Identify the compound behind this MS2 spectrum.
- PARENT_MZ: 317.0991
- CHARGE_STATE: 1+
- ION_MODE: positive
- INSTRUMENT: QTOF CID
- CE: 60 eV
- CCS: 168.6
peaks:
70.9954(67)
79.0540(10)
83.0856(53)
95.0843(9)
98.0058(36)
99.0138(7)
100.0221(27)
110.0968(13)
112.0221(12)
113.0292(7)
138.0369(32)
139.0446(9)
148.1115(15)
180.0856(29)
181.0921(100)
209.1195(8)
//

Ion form [M+H]+; neutral M computed as 317.0991 - 1.0073 = 316.0918.
There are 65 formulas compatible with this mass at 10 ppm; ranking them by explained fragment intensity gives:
C11H14F2N6OS +0.1 ppm, 100%
C13H20N2O3S2 +0.9 ppm, 100%
C14H13FN6S +3.7 ppm, 100%
Fragment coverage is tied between C13H20N2O3S2 and C14H13FN6S; the assignment is C13H20N2O3S2 (+0.9 ppm, RDBE 5).
Major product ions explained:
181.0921 C10H15NS+, loss of C3H6NO3S
180.0856 C10H14NS+, loss of C3H7NO3S
138.0369 C7H8NS+, loss of C6H13NO3S
100.0221 C4H6NS+, loss of C9H15NO3S
98.0058 C4H4NS+, loss of C9H17NO3S
83.0856 C6H11+, loss of C7H10N2O3S2
70.9954 C3H3S+, loss of C10H18N2O3S
Answer: C13H20N2O3S2, CC(C(N)=O)S(=O)(=O)Cc1csc(C2CCCCC2)n1
